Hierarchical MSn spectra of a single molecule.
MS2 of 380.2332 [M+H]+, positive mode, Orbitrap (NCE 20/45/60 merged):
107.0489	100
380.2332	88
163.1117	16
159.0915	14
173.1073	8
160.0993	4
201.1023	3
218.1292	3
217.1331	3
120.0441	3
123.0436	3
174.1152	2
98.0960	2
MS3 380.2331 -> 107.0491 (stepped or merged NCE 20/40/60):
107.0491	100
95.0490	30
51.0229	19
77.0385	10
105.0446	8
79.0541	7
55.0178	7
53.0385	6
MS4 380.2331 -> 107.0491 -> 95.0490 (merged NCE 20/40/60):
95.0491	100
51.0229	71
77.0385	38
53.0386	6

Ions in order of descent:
C23H30N3O2+ -(C16H23N3O)-> C7H7O+ -(C)-> C6H7O+
{"formula": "C23H29N3O2", "smiles": "C(NC(=O)CCc1ccc2nc(CC)[nH]c2c1)c1ccc(OCCCC)cc1", "name": "N-[(4-BUTOXYPHENYL)METHYL]-3-(2-ETHYL-1H-1,3-BENZODIAZOL-5-YL)PROPANAMIDE"}
